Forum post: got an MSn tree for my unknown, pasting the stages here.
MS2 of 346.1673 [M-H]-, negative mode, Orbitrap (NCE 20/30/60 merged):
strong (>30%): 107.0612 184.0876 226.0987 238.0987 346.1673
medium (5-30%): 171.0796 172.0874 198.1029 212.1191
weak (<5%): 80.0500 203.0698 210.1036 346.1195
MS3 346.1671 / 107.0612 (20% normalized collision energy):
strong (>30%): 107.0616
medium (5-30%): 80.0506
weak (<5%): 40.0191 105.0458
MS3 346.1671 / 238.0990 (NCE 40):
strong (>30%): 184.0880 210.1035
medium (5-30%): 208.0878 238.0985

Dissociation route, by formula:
C20H20N5O-, minus C14H13N3O gives C6H7N2-
C20H20N5O-, minus C6H8N2 gives C14H12N3O-
Which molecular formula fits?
C20H21N5O
In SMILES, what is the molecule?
N(C(=O)C1CCc2nnc(-c3cccc(C)c3)n2C1)c1cc(C)ccn1
